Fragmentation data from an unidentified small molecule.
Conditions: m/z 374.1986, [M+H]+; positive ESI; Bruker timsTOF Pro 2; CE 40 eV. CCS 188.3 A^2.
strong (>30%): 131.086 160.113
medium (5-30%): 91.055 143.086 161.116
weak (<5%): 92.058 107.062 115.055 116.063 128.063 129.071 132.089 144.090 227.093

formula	C22H23N5O
smiles	Cc1ccc2c(c1)c(=O)n(C)c1nnc(CN3CCCC3c3ccccc3)n21
